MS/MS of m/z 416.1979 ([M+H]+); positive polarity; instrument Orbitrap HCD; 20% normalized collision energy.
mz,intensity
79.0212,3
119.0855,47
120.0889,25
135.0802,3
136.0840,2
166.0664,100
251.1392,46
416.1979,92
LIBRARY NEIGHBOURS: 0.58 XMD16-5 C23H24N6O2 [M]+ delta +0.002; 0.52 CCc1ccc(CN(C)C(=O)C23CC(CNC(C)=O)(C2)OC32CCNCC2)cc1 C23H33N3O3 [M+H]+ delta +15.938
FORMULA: C22H26FN3O4
CLASS: Organoheterocyclic compounds > Diazinanes > Piperazines
NAME: Flesinoxan
SMILES: O=C(NCCN1CCN(c2cccc3c2OCC(CO)O3)CC1)c1ccc(F)cc1
